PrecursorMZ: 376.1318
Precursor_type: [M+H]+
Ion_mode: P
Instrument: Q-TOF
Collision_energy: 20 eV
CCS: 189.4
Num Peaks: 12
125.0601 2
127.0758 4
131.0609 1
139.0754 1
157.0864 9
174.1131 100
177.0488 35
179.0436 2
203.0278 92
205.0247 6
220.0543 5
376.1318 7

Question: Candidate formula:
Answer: C18H21N3O4S
Question: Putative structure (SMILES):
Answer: COC(=O)CC1(NC(=O)Nc2ncc(-c3ccccc3)s2)CCOCC1
Question: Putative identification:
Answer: methyl 2-(4-{[(5-phenyl-1,3-thiazol-2-yl)carbamoyl]amino}oxan-4-yl)acetate
